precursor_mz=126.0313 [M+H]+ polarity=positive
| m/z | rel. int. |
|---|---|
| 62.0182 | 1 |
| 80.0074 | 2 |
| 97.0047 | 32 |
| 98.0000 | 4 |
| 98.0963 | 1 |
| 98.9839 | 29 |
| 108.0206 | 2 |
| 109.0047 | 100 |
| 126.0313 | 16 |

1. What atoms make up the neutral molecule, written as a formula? C2H8NO3P
2. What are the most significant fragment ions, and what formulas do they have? 109.0047 C2H6O3P+; 97.0047 CH6O3P+
3. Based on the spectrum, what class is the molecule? Organic acids and derivatives > Organic phosphonic acids and derivatives > Organic phosphonic acids
4. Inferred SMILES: NCCP(=O)(O)O
5. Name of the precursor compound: (2-Aminoethyl)phosphonic acid
6. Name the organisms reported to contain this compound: Homo sapiens, Euphausia superba
7. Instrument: Orbitrap ID-X
8. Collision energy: 30% (normalized)
